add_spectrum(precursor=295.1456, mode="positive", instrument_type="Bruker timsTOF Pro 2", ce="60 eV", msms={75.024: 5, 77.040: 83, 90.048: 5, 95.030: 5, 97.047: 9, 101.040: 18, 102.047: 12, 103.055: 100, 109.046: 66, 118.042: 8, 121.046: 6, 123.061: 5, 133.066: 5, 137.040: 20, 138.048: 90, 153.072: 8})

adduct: [M+H]+
formula: C15H19FN2O3
smiles: COc1ccc(F)cc1C(C)NC(=O)C1CC(=O)N(C)C1
